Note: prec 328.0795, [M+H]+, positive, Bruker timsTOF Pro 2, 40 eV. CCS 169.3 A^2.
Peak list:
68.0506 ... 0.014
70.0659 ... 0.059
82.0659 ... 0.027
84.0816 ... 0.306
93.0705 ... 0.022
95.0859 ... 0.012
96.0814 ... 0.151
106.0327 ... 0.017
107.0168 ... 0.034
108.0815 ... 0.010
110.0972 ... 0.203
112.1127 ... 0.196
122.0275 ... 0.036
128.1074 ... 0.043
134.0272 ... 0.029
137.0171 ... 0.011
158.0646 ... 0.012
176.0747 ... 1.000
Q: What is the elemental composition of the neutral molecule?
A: C13H17N3O3S2
Q: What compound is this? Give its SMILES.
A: CC(C)C(c1nc(-c2cccs2)no1)N1CCCS1(=O)=O
